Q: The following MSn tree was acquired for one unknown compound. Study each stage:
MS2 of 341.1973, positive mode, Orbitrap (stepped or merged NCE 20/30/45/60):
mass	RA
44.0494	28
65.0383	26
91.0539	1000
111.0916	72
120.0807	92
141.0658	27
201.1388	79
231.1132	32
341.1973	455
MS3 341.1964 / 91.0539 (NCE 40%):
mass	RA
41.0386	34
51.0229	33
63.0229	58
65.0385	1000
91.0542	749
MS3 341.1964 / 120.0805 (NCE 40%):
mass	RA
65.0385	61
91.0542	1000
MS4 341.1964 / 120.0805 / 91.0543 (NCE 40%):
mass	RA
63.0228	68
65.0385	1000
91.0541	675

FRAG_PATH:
C19H25N4O2+, minus C12H18N4O2 gives C7H7+
C19H25N4O2+, minus C11H15N3O2 gives C8H10N+, minus CH3N gives C7H7+
State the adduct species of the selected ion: [M+H]+. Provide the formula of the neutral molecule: C19H24N4O2. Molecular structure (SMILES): c1cccc(CN2CC3CN(c4cc(=O)n(C)c(=O)n4C)CC3C2)c1.
